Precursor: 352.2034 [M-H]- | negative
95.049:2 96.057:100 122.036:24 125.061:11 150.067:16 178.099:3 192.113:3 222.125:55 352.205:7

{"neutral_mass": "353.2103", "formula": "C21H27N3O2", "precursor_ion": "C21H26N3O2-", "fragments": "222.125 C11H16N3O2-, 150.067 C7H8N3O-, 125.061 C7H9O2-, 122.036 C5H4N3O-, 96.057 C4H6N3-", "smiles": "Cc1cnn(C2CCCc3ccccc32)c1NC(=O)CCC1CCCO1", "instrument": "Bruker timsTOF Pro 2", "collision_energy": "40 eV", "ccs": "190.1"}
